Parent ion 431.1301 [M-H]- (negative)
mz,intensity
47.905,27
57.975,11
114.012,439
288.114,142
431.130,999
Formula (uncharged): C19H21FN6O3S. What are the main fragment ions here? 114.012 C3H4N3S-. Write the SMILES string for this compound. Cc1nnc(NC(=O)CN2CCC3(CC2)NC(=O)N(Cc2ccc(F)cc2)C3=O)s1. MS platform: Orbitrap ID-X. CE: NCE 20.
